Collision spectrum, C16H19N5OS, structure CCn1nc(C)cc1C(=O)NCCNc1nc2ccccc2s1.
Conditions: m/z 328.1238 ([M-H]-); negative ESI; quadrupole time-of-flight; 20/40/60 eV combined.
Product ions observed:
#1 81.046   7 "C4H5N2-"
#2 149.018   98 "C7H5N2S-"
#3 152.082   2 "C7H10N3O-"
#4 218.040   14 "C10H8N3OS-"
#5 328.124   100 "C16H18N5OS-"
Ion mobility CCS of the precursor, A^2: 177.6
